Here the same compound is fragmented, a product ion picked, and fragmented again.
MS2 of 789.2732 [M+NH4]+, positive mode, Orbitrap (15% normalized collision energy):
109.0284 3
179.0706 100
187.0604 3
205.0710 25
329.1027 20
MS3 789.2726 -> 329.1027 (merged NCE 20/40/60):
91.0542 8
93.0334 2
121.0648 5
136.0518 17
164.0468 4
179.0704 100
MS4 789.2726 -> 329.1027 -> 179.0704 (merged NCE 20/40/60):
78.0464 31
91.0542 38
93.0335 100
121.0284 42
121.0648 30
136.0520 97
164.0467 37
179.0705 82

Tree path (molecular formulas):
C37H45N2O17+ -(C19H28N2O11)-> C18H17O6+ -(C8H6O3)-> C10H11O3+
Suggest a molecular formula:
C37H41NO17
Structure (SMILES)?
COc1cc(C)c(C(=O)Oc2cc(C)c(C(=O)Oc3cc(C)c(C(=O)NC(C)C(=O)O)c(O)c3)c(OC3OC(CO)C(O)C(O)C3OC(C)=O)c2)c(OC)c1
Proposed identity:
Amidepsine H
